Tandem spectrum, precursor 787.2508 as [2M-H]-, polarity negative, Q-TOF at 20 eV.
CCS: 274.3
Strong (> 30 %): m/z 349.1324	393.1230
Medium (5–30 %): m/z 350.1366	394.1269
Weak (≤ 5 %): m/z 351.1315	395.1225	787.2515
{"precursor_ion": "C38H45Cl2N4O10-", "fragments": "393.1230 C19H22ClN2O5-; 349.1324 C18H22ClN2O3-", "formula": "C19H23ClN2O5", "rdbe": "9", "smiles": "C1CC1C(=O)N1CCCC(C(=O)NC(C(=O)O)c2ccc(OC)c(Cl)c2)C1"}
